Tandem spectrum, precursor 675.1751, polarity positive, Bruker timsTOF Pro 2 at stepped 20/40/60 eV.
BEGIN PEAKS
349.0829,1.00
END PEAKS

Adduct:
[2M+Na]+
Determine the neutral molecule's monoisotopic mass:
326.0928
Suggest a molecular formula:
C15H11FN6O2
Can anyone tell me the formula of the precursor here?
C30H22F2N12NaO4+
